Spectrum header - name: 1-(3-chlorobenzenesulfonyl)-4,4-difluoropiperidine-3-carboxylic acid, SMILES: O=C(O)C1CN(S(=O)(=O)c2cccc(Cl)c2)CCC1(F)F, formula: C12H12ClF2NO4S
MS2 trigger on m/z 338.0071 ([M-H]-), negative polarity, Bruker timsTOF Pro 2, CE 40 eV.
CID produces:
111.000;21 C6H4Cl-, 163.031;18, 174.962;100 C6H4ClO2S-, 189.973;23 C6H5ClNO2S-, 190.043;4, 254.006;81, 274.011;10 C11H10ClFNO2S-, 294.018;6 C11H11ClF2NO2S-
CCS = 164.2
